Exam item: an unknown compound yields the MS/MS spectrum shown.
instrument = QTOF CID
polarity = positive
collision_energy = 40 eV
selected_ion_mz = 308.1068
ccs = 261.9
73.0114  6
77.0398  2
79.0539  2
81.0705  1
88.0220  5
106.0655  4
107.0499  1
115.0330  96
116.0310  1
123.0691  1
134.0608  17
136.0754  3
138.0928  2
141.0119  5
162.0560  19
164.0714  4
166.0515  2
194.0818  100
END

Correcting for [M+H]+, the parent compound comes out at 308.1068 - 1.0073 = 307.0995 Da.
Elemental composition C14H17N3O3S (+1.5 ppm, RDBE 8), picked from 46 formulas within 10 ppm.
Main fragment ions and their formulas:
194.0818 C10H12NO3+, loss of C4H6N2S
164.0714 C9H10NO2+, loss of C5H8N2OS
162.0560 C9H8NO2+, loss of C5H10N2OS
141.0119 C5H5N2OS+, loss of C9H13NO2
134.0608 C8H8NO+, loss of C6H10N2O2S
115.0330 C4H7N2S+, loss of C10H11NO3
106.0655 C7H8N+, loss of C7H10N2O3S
Pieces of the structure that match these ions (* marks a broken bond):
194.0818 *C(=O)c1[nH]c(CC)c(C(=O)OC)c1C
164.0714 *c1[nH]c(CC)c(C(=O)OC)c1C
162.0560 *C(=O)c1[nH]c(CC)c(C(*)=O)c1C
141.0119 *C(=O)Nc1ncc(C)s1
The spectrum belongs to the C14H17N3O3S compound c1(C)c(C(=O)Nc2ncc(C)s2)[nH]c(CC)c1C(=O)OC.
